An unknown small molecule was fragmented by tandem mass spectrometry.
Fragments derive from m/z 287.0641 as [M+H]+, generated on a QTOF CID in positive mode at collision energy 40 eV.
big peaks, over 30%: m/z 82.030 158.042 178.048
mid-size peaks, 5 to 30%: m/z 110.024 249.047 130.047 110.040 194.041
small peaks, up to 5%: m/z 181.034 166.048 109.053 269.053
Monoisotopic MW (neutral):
286.0565
Formula, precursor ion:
C12H10F3N2O3+
Fragment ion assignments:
249.047 C12H7F2N2O2+, 178.048 C7H7F3NO+, 158.042 C7H6F2NO+, 130.047 C6H6F2N+, 109.053 C6H7NO+
Peak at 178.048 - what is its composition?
C7H7F3NO+
Product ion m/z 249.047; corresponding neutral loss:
FH3O
Suggest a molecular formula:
C12H9F3N2O3
Rings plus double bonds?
8
Detected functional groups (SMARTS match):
amide; phenol; benzene ring; trifluoromethyl
Candidate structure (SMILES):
O=C(Cc1ccon1)Nc1ccc(O)c(C(F)(F)F)c1
What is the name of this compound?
N-[4-hydroxy-3-(trifluoromethyl)phenyl]-2-(1,2-oxazol-3-yl)acetamide
